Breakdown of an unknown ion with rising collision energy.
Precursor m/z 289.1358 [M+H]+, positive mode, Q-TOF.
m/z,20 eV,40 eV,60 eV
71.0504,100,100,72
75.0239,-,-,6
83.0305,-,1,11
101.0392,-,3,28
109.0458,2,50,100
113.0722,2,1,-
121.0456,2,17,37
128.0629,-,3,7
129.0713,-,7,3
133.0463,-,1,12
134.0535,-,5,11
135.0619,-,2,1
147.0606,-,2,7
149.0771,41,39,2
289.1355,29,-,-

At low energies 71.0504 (C4H7O+) dominates the spectrum; 109.0458 (C7H6F+) does so at high energies.
fragments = 149.0771 C10H10F+; 134.0535 C9H7F+; 133.0463 C9H6F+; 121.0456 C8H6F+; 109.0458 C7H6F+; 71.0504 C4H7O+
formula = C16H17FN2O2
smiles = Fc1cccc(C2(c3nc(C4CCCO4)no3)CCC2)c1
